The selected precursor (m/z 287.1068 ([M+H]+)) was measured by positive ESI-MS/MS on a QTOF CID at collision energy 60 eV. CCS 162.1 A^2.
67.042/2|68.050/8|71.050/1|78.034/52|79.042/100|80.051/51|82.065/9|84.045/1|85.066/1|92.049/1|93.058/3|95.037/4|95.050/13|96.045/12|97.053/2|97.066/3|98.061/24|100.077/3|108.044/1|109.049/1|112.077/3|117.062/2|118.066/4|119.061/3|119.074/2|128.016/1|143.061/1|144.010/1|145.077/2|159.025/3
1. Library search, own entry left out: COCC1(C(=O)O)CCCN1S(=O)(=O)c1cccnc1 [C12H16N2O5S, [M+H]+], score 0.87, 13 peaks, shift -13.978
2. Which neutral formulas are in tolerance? C12H18N2O4S (+2.8 ppm), C10H20F2N2OS2 (+3.5 ppm), C7H19ClN6O2S (+5.8 ppm), C10H21ClFN2O2P (-6.3 ppm); 41 CHNOPSFCl formulas within 10 ppm
3. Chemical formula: C12H18N2O4S
4. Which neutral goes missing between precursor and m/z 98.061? C7H11NO3S
5. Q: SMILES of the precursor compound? COCC1CC(OC)CN1S(=O)(=O)c1cccnc1
